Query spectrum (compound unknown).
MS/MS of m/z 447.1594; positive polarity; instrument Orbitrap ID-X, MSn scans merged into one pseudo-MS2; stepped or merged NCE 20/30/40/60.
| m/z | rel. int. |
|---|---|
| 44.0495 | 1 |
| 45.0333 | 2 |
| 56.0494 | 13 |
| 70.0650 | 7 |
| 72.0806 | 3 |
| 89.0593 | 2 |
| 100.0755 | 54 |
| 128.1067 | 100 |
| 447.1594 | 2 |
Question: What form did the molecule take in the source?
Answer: [M+H]+
Question: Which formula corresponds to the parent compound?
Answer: C22H24ClFN4O3
Question: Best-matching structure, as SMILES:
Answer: COc1cc2ncnc(Nc3ccc(F)c(Cl)c3)c2cc1OCCCN1CCOCC1
Question: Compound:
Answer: Gefitinib
